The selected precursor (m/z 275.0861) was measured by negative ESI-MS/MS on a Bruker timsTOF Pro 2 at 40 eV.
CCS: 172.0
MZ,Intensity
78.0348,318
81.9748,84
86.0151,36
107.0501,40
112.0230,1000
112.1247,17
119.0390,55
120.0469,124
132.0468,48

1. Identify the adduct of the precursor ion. [M-H]-
2. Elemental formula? C14H16N2O2S
3. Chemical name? N-[(4,5-dimethyl-1,3-thiazol-2-yl)methyl]-3-(hydroxymethyl)benzamide
4. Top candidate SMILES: Cc1nc(CNC(=O)c2cccc(CO)c2)sc1C
